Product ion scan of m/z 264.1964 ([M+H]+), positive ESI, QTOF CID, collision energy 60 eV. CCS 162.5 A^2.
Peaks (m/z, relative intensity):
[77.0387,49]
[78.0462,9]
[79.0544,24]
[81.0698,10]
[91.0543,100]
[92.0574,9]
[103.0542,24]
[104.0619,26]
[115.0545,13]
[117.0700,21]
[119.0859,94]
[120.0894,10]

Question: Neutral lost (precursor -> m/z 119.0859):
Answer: C7H15NO2
Question: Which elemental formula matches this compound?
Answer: C16H25NO2
Question: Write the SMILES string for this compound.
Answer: c1cc(C)c(C)c(CNC2(CCO)CCOCC2)c1
Question: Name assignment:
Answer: 2-(4-{[(2,3-dimethylphenyl)methyl]amino}oxan-4-yl)ethan-1-ol
